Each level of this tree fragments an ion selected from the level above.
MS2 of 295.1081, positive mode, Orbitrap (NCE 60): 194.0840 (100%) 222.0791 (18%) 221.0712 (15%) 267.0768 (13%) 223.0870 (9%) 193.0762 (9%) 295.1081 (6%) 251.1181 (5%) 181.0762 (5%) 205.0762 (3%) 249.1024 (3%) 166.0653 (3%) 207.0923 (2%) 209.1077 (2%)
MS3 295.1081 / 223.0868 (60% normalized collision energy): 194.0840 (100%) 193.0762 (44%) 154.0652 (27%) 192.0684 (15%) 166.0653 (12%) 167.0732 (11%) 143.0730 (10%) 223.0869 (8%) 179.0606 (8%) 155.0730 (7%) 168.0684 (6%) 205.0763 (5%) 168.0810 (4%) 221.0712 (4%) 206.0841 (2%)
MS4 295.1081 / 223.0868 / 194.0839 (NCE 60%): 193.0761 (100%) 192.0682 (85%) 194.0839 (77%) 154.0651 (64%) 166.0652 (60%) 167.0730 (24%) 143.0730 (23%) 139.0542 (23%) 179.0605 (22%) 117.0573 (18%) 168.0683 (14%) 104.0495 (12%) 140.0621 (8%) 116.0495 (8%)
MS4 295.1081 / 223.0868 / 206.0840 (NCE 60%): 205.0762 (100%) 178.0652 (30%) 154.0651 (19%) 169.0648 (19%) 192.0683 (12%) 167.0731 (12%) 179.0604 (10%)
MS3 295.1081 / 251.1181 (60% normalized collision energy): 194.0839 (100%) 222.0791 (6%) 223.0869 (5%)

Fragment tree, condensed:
C17H15N2O3+, minus C3H4O2 gives C14H11N2O+, minus CHO gives C13H10N2+
C17H15N2O3+, minus C3H4O2 gives C14H11N2O+, minus HO gives C14H10N2+
C17H15N2O3+, minus CO2 gives C16H15N2O+
Adduct	[M+H]+
Formula	C17H14N2O3
Class	Quinolines and derivatives / Quinoline carboxylic acids
Smiles	CCn1cc(C(=O)O)c(=O)c2ccc(-c3ccncc3)cc21
Name	Rosoxacin
